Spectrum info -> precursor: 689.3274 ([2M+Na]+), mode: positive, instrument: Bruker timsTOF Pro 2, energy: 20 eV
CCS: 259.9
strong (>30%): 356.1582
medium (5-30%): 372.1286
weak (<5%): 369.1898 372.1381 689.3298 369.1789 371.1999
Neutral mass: 333.1689
Top-ranked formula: C17H23N3O4
